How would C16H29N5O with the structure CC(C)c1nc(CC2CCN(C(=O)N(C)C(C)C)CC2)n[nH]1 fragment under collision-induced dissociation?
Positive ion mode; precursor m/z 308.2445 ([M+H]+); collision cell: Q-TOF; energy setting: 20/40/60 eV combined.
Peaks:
w (up to 5%): m/z 100.0762 [C5H10NO+] 124.0875 [C6H10N3+] 138.1030 [C7H12N3+] 150.1029 [C8H12N3+] 162.1031 [C9H12N3+] 164.1188 [C9H14N3+] 176.1187 [C10H14N3+] 178.1339 [C10H16N3+] 190.1348 [C11H16N3+] 218.1291 [C12H16N3O+]
m (5 to 30%): m/z 125.0951 192.1500 [C11H18N3+] 308.2450 [C16H30N5O+]
s (over 30%): m/z 235.1561 [C12H19N4O+]
CCS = 175.1
